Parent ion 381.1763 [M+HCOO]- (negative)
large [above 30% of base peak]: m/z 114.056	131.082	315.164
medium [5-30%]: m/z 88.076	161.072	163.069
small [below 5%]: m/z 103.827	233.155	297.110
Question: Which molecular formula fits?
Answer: C14H23F3N4O2
Question: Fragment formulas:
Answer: 315.164 C14H21F2N4O2-; 131.082 C5H11N2O2-; 114.056 C5H8NO2-
Question: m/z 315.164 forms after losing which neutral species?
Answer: CH3FO2
Question: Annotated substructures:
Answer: alcohol, urea, pyrazole, trifluoromethyl
Question: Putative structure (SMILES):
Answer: Cc1nn(CC(F)(F)F)c(C)c1C(C)NC(=O)NCC(C)(C)O
Question: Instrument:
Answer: Bruker timsTOF Pro 2
Question: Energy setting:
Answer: 40 eV
Question: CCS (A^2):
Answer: 187.7
